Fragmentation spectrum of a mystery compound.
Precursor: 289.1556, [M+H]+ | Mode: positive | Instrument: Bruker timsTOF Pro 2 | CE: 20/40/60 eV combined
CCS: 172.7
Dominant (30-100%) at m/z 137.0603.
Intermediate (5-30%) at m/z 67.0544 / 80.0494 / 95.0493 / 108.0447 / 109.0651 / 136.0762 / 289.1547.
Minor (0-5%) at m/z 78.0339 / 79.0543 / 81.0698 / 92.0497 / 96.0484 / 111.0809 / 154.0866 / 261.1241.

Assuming [M+H]+, subtracting the adduct gives 289.1556 - 1.0073 = 288.1483 Da for the neutral.
21 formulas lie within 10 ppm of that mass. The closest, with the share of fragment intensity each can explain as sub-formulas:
C9H20N8OS +0.9 ppm, 99%
C16H20N2O3 +3.2 ppm, 99%
C10H21N6O2P +6.8 ppm, 99%
Result: C16H20N2O3 (+3.2 ppm, RDBE 8). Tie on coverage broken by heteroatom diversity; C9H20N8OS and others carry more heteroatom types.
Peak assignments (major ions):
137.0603 C8H9O2+, loss of C8H12N2O
136.0762 C8H10NO+, loss of C8H11NO2
108.0447 C6H6NO+, loss of C10H15NO2
95.0493 C6H7O+, loss of C10H14N2O2
80.0494 C5H6N+, loss of C11H15NO3
This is N-[(2-ethoxypyridin-3-yl)methyl]-2,4,5-trimethylfuran-3-carboxamide (C16H20N2O3): CCOc1ncccc1CNC(=O)c1c(C)oc(C)c1C
